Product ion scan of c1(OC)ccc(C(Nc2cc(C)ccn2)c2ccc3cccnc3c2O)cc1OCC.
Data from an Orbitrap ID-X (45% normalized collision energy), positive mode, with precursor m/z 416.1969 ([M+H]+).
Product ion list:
| m/z | rel. int. | ion |
|---|---|---|
| 119.0854 | 10 | C9H11+ |
| 233.0840 | 31 | C16H11NO+ |
| 234.0919 | 8 | C16H12NO+ |
| 247.0634 | 18 |  |
| 248.0715 | 19 | C16H10NO2+ |
| 248.1075 | 34 | C17H14NO+ |
| 261.0791 | 15 | C17H11NO2+ |
| 262.0869 | 40 | C17H12NO2+ |
| 278.0821 | 13 | C17H12NO3+ |
| 280.0978 | 12 | C17H14NO3+ |
| 290.1186 | 57 | C19H16NO2+ |
| 308.1292 | 100 | C19H18NO3+ |
